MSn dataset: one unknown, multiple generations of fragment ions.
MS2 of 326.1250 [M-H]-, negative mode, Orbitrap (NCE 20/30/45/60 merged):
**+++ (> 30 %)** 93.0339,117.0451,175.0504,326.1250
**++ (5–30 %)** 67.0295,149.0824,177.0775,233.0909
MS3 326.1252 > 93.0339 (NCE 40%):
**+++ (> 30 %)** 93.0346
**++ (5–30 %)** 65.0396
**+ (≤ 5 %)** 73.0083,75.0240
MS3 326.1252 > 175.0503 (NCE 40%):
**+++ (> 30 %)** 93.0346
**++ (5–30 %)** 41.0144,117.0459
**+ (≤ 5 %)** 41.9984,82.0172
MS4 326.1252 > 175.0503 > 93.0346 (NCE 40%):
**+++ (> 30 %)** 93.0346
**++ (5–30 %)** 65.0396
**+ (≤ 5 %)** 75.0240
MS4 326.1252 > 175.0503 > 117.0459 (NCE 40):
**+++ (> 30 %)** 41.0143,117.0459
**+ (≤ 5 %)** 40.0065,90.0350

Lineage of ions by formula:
C16H16N5O3- -(C10H11N5O2)-> C6H5O-
Question: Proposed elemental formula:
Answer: C16H17N5O3
Question: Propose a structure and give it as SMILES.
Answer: CC(C)n1nccc1-c1nnc(NC(=O)COc2ccccc2)o1
